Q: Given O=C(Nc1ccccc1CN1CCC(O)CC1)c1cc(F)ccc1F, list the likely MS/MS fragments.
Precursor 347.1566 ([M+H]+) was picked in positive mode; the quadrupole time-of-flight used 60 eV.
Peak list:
77.039 13
78.034 3
84.081 3
104.050 16
113.020 21
127.036 7
132.045 100
141.015 79
Ion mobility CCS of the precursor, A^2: 178.6
